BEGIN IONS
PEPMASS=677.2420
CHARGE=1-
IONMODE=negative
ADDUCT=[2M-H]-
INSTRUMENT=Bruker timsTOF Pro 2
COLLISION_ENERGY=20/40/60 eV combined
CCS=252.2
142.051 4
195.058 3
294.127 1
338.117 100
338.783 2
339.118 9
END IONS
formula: C17H22ClNO4
precursor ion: C34H43Cl2N2O8-
groups: carboxylic acid; amide; benzene ring; aryl chloride
smiles: CCCC(NC(=O)C1(c2cccc(Cl)c2)CCOCC1)C(=O)O
name: 2-{[4-(3-chlorophenyl)oxan-4-yl]formamido}pentanoic acid
